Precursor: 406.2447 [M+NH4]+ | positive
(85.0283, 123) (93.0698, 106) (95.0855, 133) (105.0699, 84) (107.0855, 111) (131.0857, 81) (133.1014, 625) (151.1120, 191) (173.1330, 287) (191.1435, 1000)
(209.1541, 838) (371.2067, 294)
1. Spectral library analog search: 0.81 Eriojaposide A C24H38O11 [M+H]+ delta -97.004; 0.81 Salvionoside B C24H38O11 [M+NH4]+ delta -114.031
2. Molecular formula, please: C19H32O8
3. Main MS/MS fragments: 371.2067 C19H31O7+, 209.1541 C13H21O2+, 191.1435 C13H19O+, 173.1330 C13H17+, 133.1014 C10H13+
4. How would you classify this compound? Prenol lipids / Terpene glycosides
5. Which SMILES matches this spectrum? C1(OC2OC(CO)C(O)C(O)C2O)C(C)=C(CCC(C)=O)C(C)(C)CC1O
6. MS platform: Orbitrap ID-X
7. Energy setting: NCE 15/20/60 merged
